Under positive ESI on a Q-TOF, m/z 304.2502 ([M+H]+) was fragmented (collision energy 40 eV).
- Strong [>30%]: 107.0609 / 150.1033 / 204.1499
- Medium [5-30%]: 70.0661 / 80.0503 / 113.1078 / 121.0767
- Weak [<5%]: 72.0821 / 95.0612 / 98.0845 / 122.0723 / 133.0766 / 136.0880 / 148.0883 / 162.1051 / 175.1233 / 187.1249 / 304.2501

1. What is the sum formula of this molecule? C17H29N5
2. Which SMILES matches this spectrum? CN1CCN(CC2CCCN(Cc3ccnc(N)c3)C2)CC1
